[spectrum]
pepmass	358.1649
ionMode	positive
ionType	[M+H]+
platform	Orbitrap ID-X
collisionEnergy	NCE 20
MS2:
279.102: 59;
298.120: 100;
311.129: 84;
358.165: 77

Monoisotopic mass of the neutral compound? 357.1576. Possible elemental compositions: C20H23NO5 (0.0 ppm), C17H24FNO6 (-3.2 ppm), C15H23F4NO4 (+3.6 ppm); 27 CHNOPSFCl formulas within 5 ppm. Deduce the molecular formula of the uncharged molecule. C20H23NO5. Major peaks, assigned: 311.129 C19H19O4+; 298.120 C18H18O4+; 279.102 C18H15O3+. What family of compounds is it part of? Alkaloids and derivatives > Aporphines. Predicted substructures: phenol, methoxy, benzene ring. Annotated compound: Rogersine beta-N-oxide. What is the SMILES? COc1cc2c(cc1O)CC1c3c(cc(OC)c(OC)c3-2)CC[N+]1(C)[O-].
